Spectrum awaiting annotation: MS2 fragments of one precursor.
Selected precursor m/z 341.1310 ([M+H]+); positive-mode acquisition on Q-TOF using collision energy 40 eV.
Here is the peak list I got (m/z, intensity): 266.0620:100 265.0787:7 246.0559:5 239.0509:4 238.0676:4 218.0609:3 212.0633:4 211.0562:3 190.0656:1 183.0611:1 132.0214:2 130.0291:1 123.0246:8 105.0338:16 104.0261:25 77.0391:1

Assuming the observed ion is [M+H]+, M is 341.1310 - 1.0073 = 340.1237 Da.
With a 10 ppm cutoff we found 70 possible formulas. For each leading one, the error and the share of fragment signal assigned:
C11H16N8O5 -1.9 ppm, 95%
C12H17FN8OS +2.1 ppm, 97%
C10H19F2N6O3P +3.8 ppm, 99%
C19H17FN2O3 +4.1 ppm, 100%
Parsimony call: C19H17FN2O3 (+4.1 ppm, RDBE 12) beats C10H19F2N6O3P, which covers the fragments equally but needs more heteroatom kinds.
Sub-formulas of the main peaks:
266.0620 C16H9FNO2+, loss of C3H9NO
265.0787 C16H10FN2O+, loss of C3H8O2
238.0676 C15H9FNO+, loss of C4H9NO2
105.0338 C7H5O+, loss of C12H13FN2O2; benzoyl
104.0261 C7H4O+, loss of C12H14FN2O2
Hence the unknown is o1c(-c2ccccc2F)cnc1-c1ccccc1C(=O)NC(C)CO, corresponding to C19H17FN2O3.
Stereo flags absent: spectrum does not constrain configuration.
